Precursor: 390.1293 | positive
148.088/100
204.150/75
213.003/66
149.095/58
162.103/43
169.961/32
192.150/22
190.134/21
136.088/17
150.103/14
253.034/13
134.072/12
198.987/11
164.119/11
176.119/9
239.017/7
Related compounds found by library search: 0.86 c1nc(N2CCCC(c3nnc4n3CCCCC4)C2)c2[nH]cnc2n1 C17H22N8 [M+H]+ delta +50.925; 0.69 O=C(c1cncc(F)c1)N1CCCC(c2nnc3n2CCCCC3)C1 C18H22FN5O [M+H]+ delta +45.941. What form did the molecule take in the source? [M+H]+. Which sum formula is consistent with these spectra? C18H24BrN5. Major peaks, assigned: 213.003 C8H10BrN2+; 204.150 C12H18N3+; 192.150 C11H18N3+; 190.134 C11H16N3+; 169.961 C6H5BrN+; 162.103 C9H12N3+; 149.095 C8H11N3+; 148.088 C8H10N3+. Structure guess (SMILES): Cc1cc(Br)cnc1N1CCCC(c2nnc3n2CCCCC3)C1. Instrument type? Bruker timsTOF Pro 2. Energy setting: 60 eV. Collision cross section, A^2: 184.3.
